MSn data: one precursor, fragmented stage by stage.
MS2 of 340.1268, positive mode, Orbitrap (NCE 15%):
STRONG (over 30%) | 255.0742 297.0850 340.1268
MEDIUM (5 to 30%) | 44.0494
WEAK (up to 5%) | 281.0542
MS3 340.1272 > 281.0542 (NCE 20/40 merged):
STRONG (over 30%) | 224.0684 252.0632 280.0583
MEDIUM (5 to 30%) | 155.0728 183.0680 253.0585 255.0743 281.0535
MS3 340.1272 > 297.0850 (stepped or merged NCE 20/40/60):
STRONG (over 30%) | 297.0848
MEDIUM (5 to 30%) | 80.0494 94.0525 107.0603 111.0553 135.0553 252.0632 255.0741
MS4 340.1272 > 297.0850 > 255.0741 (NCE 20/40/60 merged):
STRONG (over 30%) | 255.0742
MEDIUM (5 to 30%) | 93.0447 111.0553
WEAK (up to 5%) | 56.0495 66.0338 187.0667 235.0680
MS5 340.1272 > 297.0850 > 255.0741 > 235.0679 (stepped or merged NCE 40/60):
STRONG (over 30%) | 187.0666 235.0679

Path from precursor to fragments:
C16H17F3N3O2+ -(C3H9N)-> C13H8F3N2O2+
C16H17F3N3O2+ -(C2H5N)-> C14H12F3N2O2+ -(C2H2O)-> C12H10F3N2O+ -(FH)-> C12H9F2N2O+
Adduct: [M+H]+. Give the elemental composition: C16H16F3N3O2. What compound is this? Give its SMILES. CC(N)CC(=O)Nc1ccc(Oc2ccc(C(F)(F)F)cc2)nc1.
